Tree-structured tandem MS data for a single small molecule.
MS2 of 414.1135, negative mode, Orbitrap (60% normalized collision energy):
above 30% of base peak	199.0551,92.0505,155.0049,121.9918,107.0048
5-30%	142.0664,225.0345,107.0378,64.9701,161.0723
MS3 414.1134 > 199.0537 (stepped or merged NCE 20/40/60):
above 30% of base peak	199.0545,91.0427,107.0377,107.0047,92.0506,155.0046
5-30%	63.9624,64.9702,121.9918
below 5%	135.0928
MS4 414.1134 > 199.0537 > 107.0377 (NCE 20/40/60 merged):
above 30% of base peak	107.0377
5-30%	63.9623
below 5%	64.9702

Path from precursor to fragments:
C20H20N3O5S- -(C12H9NO3)-> C8H11N2O2S-
Adduct	[M+HCOO]-
Formula	C19H19N3O3S
Smiles	CCNS(=O)(=O)c1ccc(NC(=O)Nc2cccc3ccccc23)cc1
